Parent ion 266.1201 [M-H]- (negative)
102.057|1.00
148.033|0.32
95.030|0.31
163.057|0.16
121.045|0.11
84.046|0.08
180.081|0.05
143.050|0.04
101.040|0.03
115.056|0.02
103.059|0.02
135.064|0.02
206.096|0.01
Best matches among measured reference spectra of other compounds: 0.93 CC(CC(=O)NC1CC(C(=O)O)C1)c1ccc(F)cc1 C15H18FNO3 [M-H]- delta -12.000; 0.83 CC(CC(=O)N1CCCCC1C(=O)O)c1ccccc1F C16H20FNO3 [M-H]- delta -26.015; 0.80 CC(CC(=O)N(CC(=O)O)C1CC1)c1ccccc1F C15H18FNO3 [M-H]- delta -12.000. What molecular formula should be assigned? C14H18FNO3. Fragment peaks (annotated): 163.057 C10H8FO-; 148.033 C9H5FO-; 121.045 C8H6F-; 102.057 C4H8NO2-; 95.030 C6H4F-. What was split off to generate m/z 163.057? C4H9NO2. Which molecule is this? 4-[3-(4-fluorophenyl)butanamido]butanoic acid. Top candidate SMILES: CC(CC(=O)NCCCC(=O)O)c1ccc(F)cc1. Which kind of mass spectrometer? Bruker timsTOF Pro 2. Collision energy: 40 eV. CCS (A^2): 162.8.
